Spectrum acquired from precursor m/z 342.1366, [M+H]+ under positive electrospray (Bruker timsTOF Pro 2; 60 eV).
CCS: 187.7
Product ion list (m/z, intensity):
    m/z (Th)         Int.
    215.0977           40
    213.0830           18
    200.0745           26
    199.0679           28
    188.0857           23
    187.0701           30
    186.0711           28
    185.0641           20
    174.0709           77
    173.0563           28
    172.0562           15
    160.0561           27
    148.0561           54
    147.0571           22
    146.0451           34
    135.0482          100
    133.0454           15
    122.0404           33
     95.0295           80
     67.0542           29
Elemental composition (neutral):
C17H16FN5O2
Substructure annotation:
ester; methoxy; benzene ring; pyrazole; aryl fluoride
Which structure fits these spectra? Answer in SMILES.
COC(=O)c1ncn(Cc2nn(-c3ccc(F)cc3)c3c2CCC3)n1
